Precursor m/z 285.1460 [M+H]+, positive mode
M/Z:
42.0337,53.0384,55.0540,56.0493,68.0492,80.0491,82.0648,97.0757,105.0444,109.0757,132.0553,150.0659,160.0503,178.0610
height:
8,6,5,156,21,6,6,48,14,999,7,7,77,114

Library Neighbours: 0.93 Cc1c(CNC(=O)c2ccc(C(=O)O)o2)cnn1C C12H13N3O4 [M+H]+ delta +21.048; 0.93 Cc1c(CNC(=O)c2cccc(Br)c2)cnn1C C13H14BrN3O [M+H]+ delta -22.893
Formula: C14H16N6O
Fragments: 160.0503 C8H6N3O+, 109.0757 C6H9N2+, 97.0757 C5H9N2+
Smiles: C(NC(=O)c1cnn2ccc(C)nc12)c1cnn(C)c1C
Instrument: Orbitrap ID-X
Collision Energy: 60% (normalized)
